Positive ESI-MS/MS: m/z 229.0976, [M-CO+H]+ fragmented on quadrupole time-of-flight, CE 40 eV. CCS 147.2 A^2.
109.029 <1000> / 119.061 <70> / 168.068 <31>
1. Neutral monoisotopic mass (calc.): 256.0848
2. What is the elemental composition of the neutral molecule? C14H12N2O3
3. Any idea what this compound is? 4-(5-methylfuran-2-carbonyl)-1,2,3,4-tetrahydroquinoxalin-2-one
4. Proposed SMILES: c1cccc2c1N(C(=O)c1ccc(C)o1)CC(=O)N2
